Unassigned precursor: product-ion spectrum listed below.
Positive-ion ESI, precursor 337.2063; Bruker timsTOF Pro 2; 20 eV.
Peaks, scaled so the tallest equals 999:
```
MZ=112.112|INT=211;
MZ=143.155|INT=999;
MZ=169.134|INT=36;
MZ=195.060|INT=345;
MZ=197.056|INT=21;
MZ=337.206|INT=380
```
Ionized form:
[M+H]+
Monoisotopic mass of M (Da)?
336.1984
Precursor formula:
C17H29N4OS+
Which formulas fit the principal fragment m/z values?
195.060 C9H11N2OS+, 169.134 C9H17N2O+, 143.155 C8H19N2+, 112.112 C7H14N+
The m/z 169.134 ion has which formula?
C9H17N2O+
How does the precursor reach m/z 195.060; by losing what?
C8H18N2
Molecular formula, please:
C17H28N4OS
What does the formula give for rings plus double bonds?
6
Notes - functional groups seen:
tertiary amine, urea, piperidine, thiazole
Connectivity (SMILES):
CC1CN(C)CCC1N(C)C(=O)NCCc1nc(C2CC2)cs1
